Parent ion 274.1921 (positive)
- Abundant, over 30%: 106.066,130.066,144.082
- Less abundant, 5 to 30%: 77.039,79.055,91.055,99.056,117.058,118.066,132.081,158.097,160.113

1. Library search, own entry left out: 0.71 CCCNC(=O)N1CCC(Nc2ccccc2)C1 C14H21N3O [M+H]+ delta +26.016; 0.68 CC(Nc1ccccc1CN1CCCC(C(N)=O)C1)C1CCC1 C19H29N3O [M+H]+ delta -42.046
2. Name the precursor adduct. [M+H]+
3. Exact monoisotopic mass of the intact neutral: 273.1841
4. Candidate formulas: C13H24FN3O2 (-1.6 ppm), C16H23N3O (+2.6 ppm), C14H28NO2P (-3.4 ppm), C13H27N3OS (-9.7 ppm); 7 CHNOPSFCl formulas within 10 ppm
5. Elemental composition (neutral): C16H23N3O
6. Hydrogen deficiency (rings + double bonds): 7
7. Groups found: aniline nitrogen; urea; benzene ring
8. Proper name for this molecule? 1-({2-[(1-cyclobutylethyl)amino]phenyl}methyl)imidazolidin-2-one
9. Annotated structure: CC(Nc1ccccc1CN1CCNC1=O)C1CCC1
10. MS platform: Bruker timsTOF Pro 2
11. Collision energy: 60 eV
12. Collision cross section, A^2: 163.3
